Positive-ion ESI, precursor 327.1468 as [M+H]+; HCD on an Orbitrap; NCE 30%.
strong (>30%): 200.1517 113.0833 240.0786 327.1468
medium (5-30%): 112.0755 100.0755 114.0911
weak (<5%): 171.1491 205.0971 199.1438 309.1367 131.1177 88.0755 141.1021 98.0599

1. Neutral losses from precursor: C4H9NO (morpholine) to 240.0786
2. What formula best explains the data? C16H23ClN2O3
3. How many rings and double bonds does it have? 6
4. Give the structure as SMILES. CC(C)(Oc1ccc(Cl)cc1)C(=O)NCCN1CCOCC1
5. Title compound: 2-(4-chlorophenoxy)-2-methyl-N-(2-morpholin-4-ylethyl)propanamide
